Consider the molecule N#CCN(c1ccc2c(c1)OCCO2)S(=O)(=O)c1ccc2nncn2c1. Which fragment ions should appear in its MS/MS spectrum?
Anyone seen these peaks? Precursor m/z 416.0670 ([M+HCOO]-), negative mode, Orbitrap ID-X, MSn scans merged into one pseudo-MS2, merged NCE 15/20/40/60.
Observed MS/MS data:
40.019 [3] "C2H2N-" | 41.014 [3] | 44.998 [9] | 50.003 [17] | 64.019 [3] |
91.030 [14] | 118.041 [100] "C6H4N3-" | 182.003 [38] "C6H4N3O2S-"
